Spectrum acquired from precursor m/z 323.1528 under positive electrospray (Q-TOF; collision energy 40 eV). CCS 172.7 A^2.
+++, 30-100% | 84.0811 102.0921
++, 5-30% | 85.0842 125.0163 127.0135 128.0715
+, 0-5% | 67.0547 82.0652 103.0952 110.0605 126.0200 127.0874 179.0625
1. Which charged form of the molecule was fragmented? [M+H]+
2. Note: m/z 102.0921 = C5H12NO+
3. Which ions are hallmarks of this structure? 125.0163 = chlorobenzyl, 84.0811 = tetrahydropyridinium (piperidine type)
4. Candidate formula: C17H23ClN2O2
5. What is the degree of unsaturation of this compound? 7
6. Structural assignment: O=C(NC1CCC(c2cccc(Cl)c2)C1)N1CCC(O)CC1
